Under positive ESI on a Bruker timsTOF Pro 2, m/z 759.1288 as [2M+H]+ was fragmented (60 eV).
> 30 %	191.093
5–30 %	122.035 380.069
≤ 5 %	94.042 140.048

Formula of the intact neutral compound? C16H15Cl2N5O2
Formula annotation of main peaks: 191.093 C9H11N4O+, 122.035 C5H4N3O+
Rings/DBs: 11
Translate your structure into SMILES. Nc1nccnc1C(=O)N1CCCC1C(=O)Nc1cc(Cl)cc(Cl)c1
State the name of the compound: 1-(3-aminopyrazine-2-carbonyl)-N-(3,5-dichlorophenyl)pyrrolidine-2-carboxamide
